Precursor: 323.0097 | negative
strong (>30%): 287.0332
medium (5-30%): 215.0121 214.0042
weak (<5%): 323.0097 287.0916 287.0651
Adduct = [M-H]-
Formula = C13H10Cl2N4O2
Smiles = CCOC(=O)c1nn(-c2ccc(Cl)cc2Cl)c(N)c1C#N
Instrument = Orbitrap ID-X
Collision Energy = NCE 20
